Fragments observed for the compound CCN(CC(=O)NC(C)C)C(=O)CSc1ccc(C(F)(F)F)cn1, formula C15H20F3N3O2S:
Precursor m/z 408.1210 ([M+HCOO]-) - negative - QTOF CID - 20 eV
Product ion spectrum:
| Product m/z | relative abundance |
| :-: | :-: |
| 177.995 | 0.44 |
| 189.995 | 0.09 |
| 192.009 | 0.43 |
| 217.989 | 1.00 |
| 342.108 | 0.02 |
| 362.114 | 0.33 |
CCS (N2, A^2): 191.1
